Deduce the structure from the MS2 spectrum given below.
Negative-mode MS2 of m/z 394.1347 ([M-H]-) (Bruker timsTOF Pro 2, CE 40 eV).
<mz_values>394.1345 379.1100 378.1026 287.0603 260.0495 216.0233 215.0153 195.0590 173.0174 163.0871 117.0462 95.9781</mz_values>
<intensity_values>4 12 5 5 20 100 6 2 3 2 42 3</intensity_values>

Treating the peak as [M-H]- leaves a neutral of 394.1347 + 1.0073 = 395.1420 Da.
Accurate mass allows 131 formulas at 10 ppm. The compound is C20H21N5O2S (+1.0 ppm, 13 rings plus double bonds).
Working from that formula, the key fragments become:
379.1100 C19H17N5O2S-, loss of a methyl radical (CH3)
378.1026 C19H16N5O2S-, loss of CH4
287.0603 C13H11N4O2S-, loss of C7H9N
260.0495 C12H10N3O2S-, loss of C8H10N2
216.0233 C10H6N3OS-, loss of C10H14N2O
117.0462 C7H5N2-, loss of C13H15N3O2S
Q: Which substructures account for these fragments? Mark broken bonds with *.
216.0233 *Sc1cnn(-c2ccccc2)c1NC(*)=O
Note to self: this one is CSc1cnn(-c2ccccc2)c1NC(=O)c1ccc(C(=O)N(C)C)nc1C, C20H21N5O2S.
